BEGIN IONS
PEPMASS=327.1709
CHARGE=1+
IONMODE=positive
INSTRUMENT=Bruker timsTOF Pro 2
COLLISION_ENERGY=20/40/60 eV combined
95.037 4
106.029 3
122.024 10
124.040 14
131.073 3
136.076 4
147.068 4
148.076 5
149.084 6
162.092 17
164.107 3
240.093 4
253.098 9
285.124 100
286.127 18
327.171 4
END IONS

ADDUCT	[M+H]+
NEUTRAL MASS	326.1630
FORMULA	C19H22N2O3
RDBE	10
SMILES	COc1ccc2c(c1)CCCN2C(=O)c1ccc(OC(C)C)nc1
